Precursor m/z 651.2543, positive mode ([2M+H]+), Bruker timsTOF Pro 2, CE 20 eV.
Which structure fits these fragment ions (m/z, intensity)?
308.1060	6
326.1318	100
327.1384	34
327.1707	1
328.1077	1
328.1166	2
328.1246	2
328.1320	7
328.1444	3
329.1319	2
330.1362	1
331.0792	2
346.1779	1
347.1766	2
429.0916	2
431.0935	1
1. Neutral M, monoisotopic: 325.1249
2. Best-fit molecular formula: C18H19N3OS
3. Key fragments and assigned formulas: 326.1318 C18H20N3OS+
